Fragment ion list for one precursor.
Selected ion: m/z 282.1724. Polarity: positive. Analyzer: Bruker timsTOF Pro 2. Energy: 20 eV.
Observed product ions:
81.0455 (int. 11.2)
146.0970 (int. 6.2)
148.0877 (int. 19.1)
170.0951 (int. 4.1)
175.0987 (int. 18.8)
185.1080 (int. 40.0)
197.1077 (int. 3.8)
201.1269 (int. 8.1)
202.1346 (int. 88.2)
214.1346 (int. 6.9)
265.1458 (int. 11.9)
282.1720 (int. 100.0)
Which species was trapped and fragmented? [M+H]+. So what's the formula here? C16H19N5. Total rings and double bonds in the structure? 10. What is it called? 5-ethyl-1-(2-methylphenyl)-N-[(1H-pyrazol-4-yl)methyl]-1H-pyrazol-4-amine. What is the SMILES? CCc1c(NCc2cn[nH]c2)cnn1-c1ccccc1C.
